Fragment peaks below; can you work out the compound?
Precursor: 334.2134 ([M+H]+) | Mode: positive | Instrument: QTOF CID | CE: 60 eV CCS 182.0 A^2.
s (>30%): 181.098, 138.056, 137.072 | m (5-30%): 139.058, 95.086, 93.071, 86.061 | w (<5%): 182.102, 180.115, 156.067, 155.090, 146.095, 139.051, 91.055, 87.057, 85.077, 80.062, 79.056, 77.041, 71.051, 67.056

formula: C18H27N3O3
smiles: CC(=O)N1CCN(C(=O)c2cc(C(C)C)on2)CC12CCCCC2
